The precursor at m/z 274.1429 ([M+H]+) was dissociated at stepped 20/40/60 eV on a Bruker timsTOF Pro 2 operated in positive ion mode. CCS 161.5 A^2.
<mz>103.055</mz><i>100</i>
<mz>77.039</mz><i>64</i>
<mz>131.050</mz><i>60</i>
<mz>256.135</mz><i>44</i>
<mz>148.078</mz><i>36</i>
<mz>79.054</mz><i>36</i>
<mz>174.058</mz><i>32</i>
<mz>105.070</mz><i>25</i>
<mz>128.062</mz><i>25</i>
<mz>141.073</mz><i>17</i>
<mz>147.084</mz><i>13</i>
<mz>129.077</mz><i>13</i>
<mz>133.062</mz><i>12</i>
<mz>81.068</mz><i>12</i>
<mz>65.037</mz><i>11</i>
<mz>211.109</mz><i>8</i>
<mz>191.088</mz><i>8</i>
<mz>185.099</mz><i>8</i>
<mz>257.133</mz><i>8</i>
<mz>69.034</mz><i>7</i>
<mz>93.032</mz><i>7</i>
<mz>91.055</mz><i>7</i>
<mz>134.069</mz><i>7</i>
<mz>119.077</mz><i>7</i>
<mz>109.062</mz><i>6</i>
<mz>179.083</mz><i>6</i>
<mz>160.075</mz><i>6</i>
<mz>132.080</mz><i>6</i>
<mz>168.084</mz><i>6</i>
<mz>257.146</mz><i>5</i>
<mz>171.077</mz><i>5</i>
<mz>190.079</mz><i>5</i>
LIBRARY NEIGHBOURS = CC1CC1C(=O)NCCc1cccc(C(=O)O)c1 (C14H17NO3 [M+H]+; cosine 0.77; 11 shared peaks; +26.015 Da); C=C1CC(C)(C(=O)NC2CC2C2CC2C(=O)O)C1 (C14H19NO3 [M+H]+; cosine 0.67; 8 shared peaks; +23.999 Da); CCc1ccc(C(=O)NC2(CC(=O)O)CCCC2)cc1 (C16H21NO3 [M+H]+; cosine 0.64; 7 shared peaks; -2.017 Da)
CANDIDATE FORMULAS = C14H21F2NS (-2.4 ppm), C16H19NO3 (-3.2 ppm), C14H18F3NO (+5.8 ppm), C12H23N3S2 (+8.4 ppm); 16 CHNOPSFCl formulas within 10 ppm
FORMULA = C16H19NO3
DIAGNOSTIC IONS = 91.055 = benzyl/tropylium, 77.039 = phenyl
SMILES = OC(=O)c1cccc(CCNC(=O)C2CC2C2CC2)c1
